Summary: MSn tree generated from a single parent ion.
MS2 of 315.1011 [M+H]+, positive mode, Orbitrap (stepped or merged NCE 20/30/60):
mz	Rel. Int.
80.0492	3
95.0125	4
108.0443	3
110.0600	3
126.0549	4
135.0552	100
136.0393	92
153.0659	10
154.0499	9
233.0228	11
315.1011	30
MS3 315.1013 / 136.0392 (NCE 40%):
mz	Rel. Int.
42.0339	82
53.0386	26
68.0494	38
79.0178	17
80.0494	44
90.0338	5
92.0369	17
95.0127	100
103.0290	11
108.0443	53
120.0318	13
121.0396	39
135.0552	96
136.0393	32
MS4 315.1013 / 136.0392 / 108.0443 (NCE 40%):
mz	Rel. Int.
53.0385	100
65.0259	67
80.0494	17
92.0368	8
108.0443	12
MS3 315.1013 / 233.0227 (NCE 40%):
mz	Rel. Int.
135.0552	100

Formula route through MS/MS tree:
C13H19N2O5S+, minus C6H13NO3S gives C7H6NO2+, minus CO gives C6H6NO+
formula: C13H18N2O5S
smiles: Cn1cc(C(=O)NS(=O)(=O)CC2CCCCO2)ccc1=O
